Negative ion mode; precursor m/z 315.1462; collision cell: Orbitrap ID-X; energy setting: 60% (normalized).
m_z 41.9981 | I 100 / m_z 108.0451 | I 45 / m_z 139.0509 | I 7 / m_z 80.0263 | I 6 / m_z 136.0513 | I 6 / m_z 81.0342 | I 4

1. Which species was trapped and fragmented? [M-H]-
2. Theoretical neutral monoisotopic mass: 316.1535
3. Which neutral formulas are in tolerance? C16H20N4O3 (-0.2 ppm), C12H24F3N2O2P (+2.3 ppm), C10H21N8O2P (+3.1 ppm); 19 CHNOPSFCl formulas within 5 ppm
4. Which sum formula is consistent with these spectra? C16H20N4O3
5. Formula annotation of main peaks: 139.0509 C6H7N2O2-, 136.0513 C6H6N3O-, 108.0451 C6H6NO-, 81.0342 C5H5O-, 41.9981 CNO-
6. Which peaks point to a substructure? 41.9981 = cyanate
7. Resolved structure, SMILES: CC(C)C(NC(=O)c1cccc(=O)n1C)c1nc(C2CC2)no1
